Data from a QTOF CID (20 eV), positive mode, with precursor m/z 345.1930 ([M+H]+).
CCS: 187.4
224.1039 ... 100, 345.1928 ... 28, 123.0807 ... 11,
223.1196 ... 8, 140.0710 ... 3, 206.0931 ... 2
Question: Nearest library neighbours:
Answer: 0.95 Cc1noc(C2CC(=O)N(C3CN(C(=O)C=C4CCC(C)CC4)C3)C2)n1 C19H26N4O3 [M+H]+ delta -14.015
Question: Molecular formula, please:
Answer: C18H24N4O3
Question: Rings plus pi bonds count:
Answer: 9
Question: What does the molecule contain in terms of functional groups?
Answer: amide; lactam
Question: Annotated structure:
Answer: Cc1noc(C2CC(=O)N(C3CN(C(=O)C=C4CCCCC4)C3)C2)n1
Question: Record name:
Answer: 1-[1-(2-cyclohexylideneacetyl)azetidin-3-yl]-4-(3-methyl-1,2,4-oxadiazol-5-yl)pyrrolidin-2-one
